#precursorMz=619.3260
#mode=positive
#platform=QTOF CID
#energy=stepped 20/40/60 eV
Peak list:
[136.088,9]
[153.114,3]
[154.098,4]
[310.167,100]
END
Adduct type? [2M+H]+
Assigned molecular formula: C17H19N5O
What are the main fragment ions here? 310.167 C17H20N5O+; 153.114 C7H13N4+; 136.088 C7H10N3+
Give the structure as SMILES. Cc1nnc2n1CC(NC(=O)CCc1ccc(C#N)cc1)CC2
